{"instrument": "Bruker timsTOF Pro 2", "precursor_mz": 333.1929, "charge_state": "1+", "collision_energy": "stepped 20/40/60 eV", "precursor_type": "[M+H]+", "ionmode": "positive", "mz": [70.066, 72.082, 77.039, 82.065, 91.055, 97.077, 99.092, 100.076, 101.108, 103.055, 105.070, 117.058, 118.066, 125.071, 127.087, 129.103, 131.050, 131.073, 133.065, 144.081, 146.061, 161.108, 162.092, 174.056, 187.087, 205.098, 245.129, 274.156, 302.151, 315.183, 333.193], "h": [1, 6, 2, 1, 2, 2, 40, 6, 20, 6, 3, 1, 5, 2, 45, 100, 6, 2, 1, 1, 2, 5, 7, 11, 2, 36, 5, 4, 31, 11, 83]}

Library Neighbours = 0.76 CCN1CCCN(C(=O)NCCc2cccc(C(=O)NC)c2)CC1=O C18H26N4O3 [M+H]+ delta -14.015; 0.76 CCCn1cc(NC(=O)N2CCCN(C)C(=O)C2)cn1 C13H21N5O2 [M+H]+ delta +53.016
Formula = C17H24N4O3
Smiles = N1(C)C(=O)CN(C(=O)NCCc2cccc(C(=O)NC)c2)CC1C
